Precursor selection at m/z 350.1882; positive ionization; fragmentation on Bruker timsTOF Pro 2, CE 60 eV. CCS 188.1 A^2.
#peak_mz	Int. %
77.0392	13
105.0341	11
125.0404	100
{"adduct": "[M+H]+", "candidate_formulas": "C19H28NO3P (+0.7 ppm), C9H26F2N7O3P (+1.8 ppm), C18H24FN3O3 (+2.2 ppm), C14H23N9S (+3.5 ppm), C23H24FNO (-9.4 ppm); 39 CHNOPSFCl formulas within 10 ppm", "formula": "C18H24FN3O3", "fragments": "125.0404 C7H6FO+", "smiles": "CCOc1ccc(CN2CC(N3CC(C(=O)NC)CC3=O)C2)cc1F"}
